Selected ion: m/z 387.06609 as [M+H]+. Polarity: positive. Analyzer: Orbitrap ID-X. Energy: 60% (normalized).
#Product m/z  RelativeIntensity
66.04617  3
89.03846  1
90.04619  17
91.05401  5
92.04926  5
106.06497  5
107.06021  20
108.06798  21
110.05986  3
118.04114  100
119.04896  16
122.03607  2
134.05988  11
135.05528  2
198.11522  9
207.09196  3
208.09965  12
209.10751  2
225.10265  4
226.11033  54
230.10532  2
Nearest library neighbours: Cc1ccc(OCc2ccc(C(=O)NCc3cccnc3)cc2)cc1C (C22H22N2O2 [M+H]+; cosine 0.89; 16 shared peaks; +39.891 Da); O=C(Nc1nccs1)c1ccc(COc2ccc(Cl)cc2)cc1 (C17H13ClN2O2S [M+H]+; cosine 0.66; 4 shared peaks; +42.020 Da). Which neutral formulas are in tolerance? C20H16Cl2N2O2 (-0.2 ppm), C9H13F6N4O4P (+2.5 ppm), C16H9ClF2N8 (-4.8 ppm); 104 CHNOPSFCl formulas within 5 ppm. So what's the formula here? C20H16Cl2N2O2. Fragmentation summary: 226.11033 C14H14N2O+; 108.06798 C6H8N2+; 107.06021 C6H7N2+. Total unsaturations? 13. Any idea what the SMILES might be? O=C(NCc1ccccn1)c1ccc(COc2cc(Cl)ccc2Cl)cc1.
